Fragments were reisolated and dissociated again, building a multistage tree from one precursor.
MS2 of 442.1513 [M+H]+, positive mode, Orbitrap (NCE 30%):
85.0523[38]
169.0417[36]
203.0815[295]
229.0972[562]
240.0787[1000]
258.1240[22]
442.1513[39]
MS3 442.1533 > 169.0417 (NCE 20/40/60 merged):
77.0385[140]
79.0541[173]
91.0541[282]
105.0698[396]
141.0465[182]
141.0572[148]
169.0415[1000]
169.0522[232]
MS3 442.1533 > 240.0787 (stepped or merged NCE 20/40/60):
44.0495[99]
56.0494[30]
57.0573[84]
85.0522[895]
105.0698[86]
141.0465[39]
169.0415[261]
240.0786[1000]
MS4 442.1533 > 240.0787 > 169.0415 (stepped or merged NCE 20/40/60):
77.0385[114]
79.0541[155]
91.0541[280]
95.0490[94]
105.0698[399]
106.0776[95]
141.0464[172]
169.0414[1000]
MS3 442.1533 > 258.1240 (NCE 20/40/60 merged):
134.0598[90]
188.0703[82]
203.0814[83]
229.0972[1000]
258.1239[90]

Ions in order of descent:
C23H25ClN3O4+ -(C14H15N3O3)-> C9H10ClO+
C23H25ClN3O4+ -(C11H10N2O2)-> C12H15ClNO2+ -(C3H5NO)-> C9H10ClO+
C23H25ClN3O4+ -(C9H9ClO2)-> C14H16N3O2+
1. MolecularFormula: C23H24ClN3O4
2. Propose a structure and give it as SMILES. COc1ccc(-c2ccc(=O)n(CCNC(=O)COc3cc(C)c(Cl)c(C)c3)n2)cc1
